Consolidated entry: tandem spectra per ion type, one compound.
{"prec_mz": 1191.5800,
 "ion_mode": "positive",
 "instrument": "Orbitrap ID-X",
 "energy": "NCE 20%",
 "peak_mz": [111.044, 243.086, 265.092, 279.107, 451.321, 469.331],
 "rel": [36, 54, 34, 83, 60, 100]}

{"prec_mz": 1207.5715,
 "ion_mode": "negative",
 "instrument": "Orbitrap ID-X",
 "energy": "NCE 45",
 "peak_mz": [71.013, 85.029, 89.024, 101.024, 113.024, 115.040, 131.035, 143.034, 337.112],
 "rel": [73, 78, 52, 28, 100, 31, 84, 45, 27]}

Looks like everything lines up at 1208.5833 from 1191.5800 as [M+H-H2O]+, 1208.5788 from 1207.5715 as [M-H]- neutral.
Top-ranked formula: C57H92O27. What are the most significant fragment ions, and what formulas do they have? from the [M+H-H2O]+ precursor, 279.107 C11H19O8+; 265.092 C10H17O8+; 243.086 C11H15O6+. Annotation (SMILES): CC1OC(OC2C(OC(=O)C34CCC(C)(C)CC3C3=CCC5C6(C)CC(O)C(OC7OC(CO)C(O)C(O)C7O)C(C)(CO)C6C(O)CC5(C)C3(C)CC4)OCC(O)C2O)C(O)C(O)C1OC1OCC(O)C(OC2OCC(O)(CO)C2O)C1O. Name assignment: Butyroside A.
